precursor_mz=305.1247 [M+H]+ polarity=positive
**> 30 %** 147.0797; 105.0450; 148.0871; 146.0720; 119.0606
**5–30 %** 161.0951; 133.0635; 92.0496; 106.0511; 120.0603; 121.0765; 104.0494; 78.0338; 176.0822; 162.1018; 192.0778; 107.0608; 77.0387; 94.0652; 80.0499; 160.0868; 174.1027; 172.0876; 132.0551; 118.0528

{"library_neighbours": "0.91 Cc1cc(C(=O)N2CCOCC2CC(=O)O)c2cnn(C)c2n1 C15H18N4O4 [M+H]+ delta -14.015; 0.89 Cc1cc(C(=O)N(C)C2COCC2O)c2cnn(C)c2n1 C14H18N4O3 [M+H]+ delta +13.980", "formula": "C14H16N4O4", "fragments": "176.0822 C9H10N3O+, 148.0871 C8H10N3+, 146.0720 C8H8N3+", "name": "4-{1,6-dimethyl-1H-pyrazolo[3,4-b]pyridine-4-carbonyl}morpholine-3-carboxylic acid", "smiles": "C1COCC(C(=O)O)N1C(=O)c1cc(C)nc2c1cnn2C", "instrument": "Bruker timsTOF Pro 2", "collision_energy": "60 eV", "ccs": "171.0"}
